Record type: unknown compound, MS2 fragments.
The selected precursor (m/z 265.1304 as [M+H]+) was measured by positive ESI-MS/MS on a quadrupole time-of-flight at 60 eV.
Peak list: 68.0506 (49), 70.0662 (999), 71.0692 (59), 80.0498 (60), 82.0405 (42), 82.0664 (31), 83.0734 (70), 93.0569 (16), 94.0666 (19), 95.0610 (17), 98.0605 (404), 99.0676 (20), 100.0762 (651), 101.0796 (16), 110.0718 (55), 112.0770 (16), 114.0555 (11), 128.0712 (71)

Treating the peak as [M+H]+ leaves a neutral of 265.1304 - 1.0073 = 264.1231 Da.
10 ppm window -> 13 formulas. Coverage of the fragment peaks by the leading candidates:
C9H17FN4O4 -1.0 ppm, 97%
C10H21N2O4P -2.9 ppm, 97%
C12H16N4O3 +3.3 ppm, 97%
Tie-break: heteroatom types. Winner C12H16N4O3 (+3.3 ppm, RDBE 7); runner-up C9H17FN4O4 needs more element kinds.
Peak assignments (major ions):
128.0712 C6H10NO2+, loss of C6H7N3O
110.0718 C5H8N3+, loss of C7H9NO3
100.0762 C5H10NO+, loss of C7H7N3O2
98.0605 C5H8NO+, loss of C7H9N3O2
83.0734 C5H9N+, loss of C7H8N3O3
80.0498 C5H6N+, loss of C7H11N3O3
70.0662 C4H8N+, loss of C8H9N3O3; pyrrolinium (proline/pyrrolidine immonium)
Annotation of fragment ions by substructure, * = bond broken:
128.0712 *C(=O)C1CCCN1C(*)=O
110.0718 *n1cc(C2CC2)nn1
70.0662 *C1CCCN1*
The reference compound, O=C(O)C1CCCN1C(=O)Cn1cc(C2CC2)nn1, has the formula C12H16N4O3.
